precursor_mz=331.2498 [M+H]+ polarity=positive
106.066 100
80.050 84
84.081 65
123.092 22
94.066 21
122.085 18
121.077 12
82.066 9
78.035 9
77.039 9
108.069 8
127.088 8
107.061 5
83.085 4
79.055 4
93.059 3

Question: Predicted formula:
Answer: C19H30N4O
Question: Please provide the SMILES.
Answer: C1CN(C(=O)NC2CCCCC2)CCC1NC(C)c1ccncc1
Question: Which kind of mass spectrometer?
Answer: Bruker timsTOF Pro 2
Question: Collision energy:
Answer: 60 eV
Question: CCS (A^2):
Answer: 186.0
